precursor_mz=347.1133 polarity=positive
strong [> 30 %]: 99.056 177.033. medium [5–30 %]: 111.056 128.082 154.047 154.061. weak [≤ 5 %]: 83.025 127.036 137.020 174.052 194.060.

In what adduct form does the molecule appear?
[M+H]+
Based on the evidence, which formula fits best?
C14H14F4N4O2
Which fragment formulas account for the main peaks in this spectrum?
177.033 C8H5F4+; 154.061 C6H8N3O2+; 154.047 C8H6F2N+; 128.082 C5H10N3O+; 99.056 C4H7N2O+
Tentative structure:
Cc1noc(CCNC(=O)NCc2ccc(F)cc2C(F)(F)F)n1
Which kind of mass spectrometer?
Bruker timsTOF Pro 2
Which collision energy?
40 eV
Collision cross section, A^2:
171.6
